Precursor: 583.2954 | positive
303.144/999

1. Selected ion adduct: [2M+Na]+
2. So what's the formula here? C13H20N4O3
3. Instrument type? Bruker timsTOF Pro 2
4. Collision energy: 40 eV
5. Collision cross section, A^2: 227.1
